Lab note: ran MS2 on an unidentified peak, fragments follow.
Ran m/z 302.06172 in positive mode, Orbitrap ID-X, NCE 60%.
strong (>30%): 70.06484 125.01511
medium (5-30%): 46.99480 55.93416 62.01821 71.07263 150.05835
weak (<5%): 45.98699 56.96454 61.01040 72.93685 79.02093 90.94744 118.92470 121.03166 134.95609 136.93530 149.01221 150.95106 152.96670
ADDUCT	[M+H]+
NEUTRAL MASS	301.0539
PRECURSOR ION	C13H17ClNO3S+
FRAGMENTS	150.05835 C5H12NO2S+; 125.01511 C7H6Cl+; 71.07263 C4H9N+; 70.06484 C4H8N+; 62.01821 C2H6S+
DIAGNOSTIC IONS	125.01511 = chlorobenzyl; 70.06484 = pyrrolinium (proline/pyrrolidine immonium)
FORMULA	C13H16ClNO3S
RDBE	6
GROUPS	amide, benzene ring, pyrrolidine, aryl chloride
SMILES	CS(=O)(=O)C1CCN(C(=O)Cc2ccccc2Cl)C1
